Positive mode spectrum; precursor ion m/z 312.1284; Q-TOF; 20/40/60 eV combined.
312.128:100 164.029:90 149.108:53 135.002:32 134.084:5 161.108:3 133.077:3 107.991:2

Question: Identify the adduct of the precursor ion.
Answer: [M+H]+
Question: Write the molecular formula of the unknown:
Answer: C16H17N5S
Question: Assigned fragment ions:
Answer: 164.029 C7H6N3S+, 161.108 C10H13N2+, 149.108 C9H13N2+, 135.002 C6H3N2S+, 134.084 C8H10N2+
Question: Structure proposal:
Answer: c1cc2ncnc(N3CCc4c(nc(C5CC5)n4C)C3)c2s1
